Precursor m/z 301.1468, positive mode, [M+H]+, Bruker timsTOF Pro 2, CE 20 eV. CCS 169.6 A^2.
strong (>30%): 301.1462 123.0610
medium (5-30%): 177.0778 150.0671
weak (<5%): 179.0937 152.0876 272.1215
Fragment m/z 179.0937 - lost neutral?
C8H7F
Chemical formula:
C16H17FN4O
Key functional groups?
secondary amine; benzene ring; furan; aryl fluoride
Molecular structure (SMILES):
Cc1ccc(F)cc1CNCCc1nnc(-c2ccco2)[nH]1
